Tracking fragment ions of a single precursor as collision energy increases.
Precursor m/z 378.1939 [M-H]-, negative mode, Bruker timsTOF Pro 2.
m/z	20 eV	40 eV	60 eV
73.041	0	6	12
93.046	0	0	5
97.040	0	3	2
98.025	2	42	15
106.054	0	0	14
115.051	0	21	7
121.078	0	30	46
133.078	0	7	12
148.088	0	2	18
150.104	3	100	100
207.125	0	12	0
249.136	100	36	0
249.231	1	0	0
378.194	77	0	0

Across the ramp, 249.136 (C12H17N4O2-) is the base peak at the low end and 150.104 (C8H12N3-) at the high end.
fragments: 249.136 C12H17N4O2-; 207.125 C10H15N4O-; 150.104 C8H12N3-; 148.088 C8H10N3-; 133.078 C8H9N2-; 121.078 C7H9N2-; 115.051 C4H7N2O2-; 106.054 C6H6N2-
formula: C21H25N5O2
smiles: CC(=O)NC(Cc1c[nH]c2ccccc12)C(=O)N1CCC(c2ccn[nH]2)CC1
name: N-[3-(1H-indol-3-yl)-1-oxo-1-[4-(1H-pyrazol-5-yl)piperidin-1-yl]propan-2-yl]acetamide
